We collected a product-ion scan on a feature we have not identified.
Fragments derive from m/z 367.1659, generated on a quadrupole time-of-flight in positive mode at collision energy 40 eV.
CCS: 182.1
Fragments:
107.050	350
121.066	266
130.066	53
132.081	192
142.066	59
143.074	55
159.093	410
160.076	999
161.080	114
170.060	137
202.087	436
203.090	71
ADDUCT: [M+H]+
FORMULA: C21H22N2O4
GROUPS: ester, amide, phenol, methoxy, benzene ring, indole
SMILES: COC(=O)C(Cc1c[nH]c2ccccc12)NC(=O)CCc1ccccc1O
NAME: methyl (2S)-2-[3-(2-hydroxyphenyl)propanamido]-3-(1H-indol-3-yl)propanoate
